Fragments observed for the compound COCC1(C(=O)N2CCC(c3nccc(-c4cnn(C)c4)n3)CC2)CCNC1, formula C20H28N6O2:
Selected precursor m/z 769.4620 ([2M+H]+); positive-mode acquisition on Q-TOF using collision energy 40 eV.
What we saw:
244.156 4 C13H18N5+
256.156 11 C14H18N5+
353.210 6 C19H25N6O+
385.235 100 C20H29N6O2+
